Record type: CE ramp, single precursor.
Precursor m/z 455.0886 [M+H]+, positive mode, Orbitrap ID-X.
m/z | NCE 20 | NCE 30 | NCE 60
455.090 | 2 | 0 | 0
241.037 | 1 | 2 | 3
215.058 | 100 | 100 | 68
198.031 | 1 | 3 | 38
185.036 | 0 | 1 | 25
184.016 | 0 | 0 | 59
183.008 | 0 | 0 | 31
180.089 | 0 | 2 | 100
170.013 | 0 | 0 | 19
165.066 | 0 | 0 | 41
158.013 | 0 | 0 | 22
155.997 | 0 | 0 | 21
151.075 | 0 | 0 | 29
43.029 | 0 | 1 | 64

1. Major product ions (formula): 215.058 C9H12ClN2O2+, 198.031 C9H9ClNO2+, 184.016 C8H7ClNO2+, 165.066 C8H9N2O2+, 43.029 CH3N2+
2. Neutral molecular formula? C19H20Cl2N4O5
3. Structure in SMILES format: COc1cc(C=NNC(=O)NN=Cc2cc(Cl)c(OC)c(OC)c2)cc(Cl)c1OC
